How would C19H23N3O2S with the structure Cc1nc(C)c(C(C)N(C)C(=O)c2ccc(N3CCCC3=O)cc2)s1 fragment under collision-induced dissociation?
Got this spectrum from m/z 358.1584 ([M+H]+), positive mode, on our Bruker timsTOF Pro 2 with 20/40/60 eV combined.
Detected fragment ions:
**tall, 30-100%** 358.1593 [C19H24N3O2S+]; 188.0717 [C11H10NO2+]
**medium, 5-30%** 160.0765 [C10H10NO+]; 140.0537 [C7H10NS+]; 114.0376 [C5H8NS+]
**short, 0-5%** 219.1140 [C12H15N2O2+]
